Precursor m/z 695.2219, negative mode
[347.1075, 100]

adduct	[2M-H]-
formula	C17H20N2O4S
rdbe	9
instrument	Bruker timsTOF Pro 2
collision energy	20 eV
ccs	247.7
